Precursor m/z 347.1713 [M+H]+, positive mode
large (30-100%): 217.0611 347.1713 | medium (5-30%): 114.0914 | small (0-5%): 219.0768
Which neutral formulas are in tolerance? C17H22N4O4 (-0.2 ppm), C15H24F2N4OS (+0.4 ppm), C16H30Cl2F2O (-0.4 ppm), C9H24ClFN8O3 (-1.1 ppm); 30 CHNOPSFCl formulas within 5 ppm
Composition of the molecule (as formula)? C17H22N4O4
What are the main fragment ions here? 217.0611 C11H9N2O3+; 114.0914 C6H12NO+
Structure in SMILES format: Cc1nc(COc2ccccc2C(=O)NCC2CN(C)CCO2)no1
MS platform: Orbitrap ID-X
Collision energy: NCE 20
